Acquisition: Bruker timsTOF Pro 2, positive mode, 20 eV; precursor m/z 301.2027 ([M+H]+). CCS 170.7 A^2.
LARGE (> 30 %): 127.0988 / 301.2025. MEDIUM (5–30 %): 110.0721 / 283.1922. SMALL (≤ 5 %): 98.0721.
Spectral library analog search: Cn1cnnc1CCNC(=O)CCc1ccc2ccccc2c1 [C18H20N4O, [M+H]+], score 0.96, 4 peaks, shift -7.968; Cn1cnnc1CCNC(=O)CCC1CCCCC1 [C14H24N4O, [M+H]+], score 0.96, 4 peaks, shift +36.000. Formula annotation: C17H24N4O. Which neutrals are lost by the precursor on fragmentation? H2O (water) to 283.1922. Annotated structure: Cc1ccc(CCCCC(=O)NCCc2nncn2C)cc1.
